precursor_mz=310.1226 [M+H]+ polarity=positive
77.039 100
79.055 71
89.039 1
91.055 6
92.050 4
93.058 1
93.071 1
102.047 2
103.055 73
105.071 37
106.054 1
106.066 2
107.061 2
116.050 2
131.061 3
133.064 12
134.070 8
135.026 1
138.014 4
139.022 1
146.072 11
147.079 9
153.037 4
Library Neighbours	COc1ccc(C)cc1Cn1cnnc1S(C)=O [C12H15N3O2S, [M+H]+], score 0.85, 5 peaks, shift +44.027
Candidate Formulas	C22H15NO (-0.1 ppm), C11H20FN3O4S (-1.7 ppm), C14H19N3O3S (+2.0 ppm), C13H21ClFNO4 (+3.3 ppm), C12H21FNO5P (+3.8 ppm); 38 CHNOPSFCl formulas within 10 ppm
Formula	C14H19N3O3S
Fragments	153.037 C8H9OS+, 105.071 C8H9+, 103.055 C8H7+, 91.055 C7H7+, 79.055 C6H7+, 77.039 C6H5+
Diagnostic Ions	91.055 = benzyl/tropylium; 77.039 = phenyl
Smiles	c1(CC)ccc(S(=O)(=O)Nc2noc(C(C)(C)C)n2)cc1
Instrument	Bruker timsTOF Pro 2
Collision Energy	60 eV
Ccs	173.7
